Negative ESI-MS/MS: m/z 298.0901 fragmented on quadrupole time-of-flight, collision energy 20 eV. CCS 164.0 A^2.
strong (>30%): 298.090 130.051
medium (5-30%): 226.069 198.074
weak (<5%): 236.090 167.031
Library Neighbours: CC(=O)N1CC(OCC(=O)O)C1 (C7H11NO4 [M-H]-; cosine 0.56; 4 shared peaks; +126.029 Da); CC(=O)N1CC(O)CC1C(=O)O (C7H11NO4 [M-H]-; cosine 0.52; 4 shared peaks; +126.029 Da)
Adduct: [M-H]-
Neutral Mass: 299.0969
Formula: C14H15F2NO4
Rdbe: 7
Name: 1-[3-(3,4-difluorophenyl)propanoyl]-4-hydroxypyrrolidine-2-carboxylic acid
Smiles: C1C(O)CN(C(=O)CCc2ccc(F)c(F)c2)C1C(=O)O
